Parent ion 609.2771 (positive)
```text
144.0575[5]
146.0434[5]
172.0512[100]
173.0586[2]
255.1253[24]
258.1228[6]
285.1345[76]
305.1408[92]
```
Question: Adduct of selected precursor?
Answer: [2M+H]+
Question: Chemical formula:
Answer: C15H17FN4O2
Question: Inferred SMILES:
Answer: O=C(c1cccc(-n2cncn2)c1)N1CCCC(F)(CO)C1
Question: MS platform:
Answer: Bruker timsTOF Pro 2
Question: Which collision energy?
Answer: 60 eV
Question: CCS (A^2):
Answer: 244.6
